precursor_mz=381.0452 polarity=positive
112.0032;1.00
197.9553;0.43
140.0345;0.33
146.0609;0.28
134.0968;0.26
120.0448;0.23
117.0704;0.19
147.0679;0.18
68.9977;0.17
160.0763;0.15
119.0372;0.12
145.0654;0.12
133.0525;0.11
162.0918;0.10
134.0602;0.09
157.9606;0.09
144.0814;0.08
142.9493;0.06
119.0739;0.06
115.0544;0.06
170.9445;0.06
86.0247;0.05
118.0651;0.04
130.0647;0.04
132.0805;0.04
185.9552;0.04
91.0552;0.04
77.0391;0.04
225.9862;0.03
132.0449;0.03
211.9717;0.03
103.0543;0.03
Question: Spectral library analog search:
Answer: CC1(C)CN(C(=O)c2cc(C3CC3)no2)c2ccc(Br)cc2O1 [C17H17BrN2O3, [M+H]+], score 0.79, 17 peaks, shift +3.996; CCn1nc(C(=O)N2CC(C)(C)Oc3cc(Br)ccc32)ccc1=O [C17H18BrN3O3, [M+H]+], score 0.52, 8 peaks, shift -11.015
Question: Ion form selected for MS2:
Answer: [M+H]+
Question: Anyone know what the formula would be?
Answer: C16H17BrN2O4
Question: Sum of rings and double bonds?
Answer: 9
Question: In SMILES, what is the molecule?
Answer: CCOc1cc(C(=O)N2CC(C)(C)Oc3cc(Br)ccc32)on1
Question: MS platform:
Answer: Bruker timsTOF Pro 2
Question: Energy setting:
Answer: 60 eV
Question: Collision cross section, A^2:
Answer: 181.5
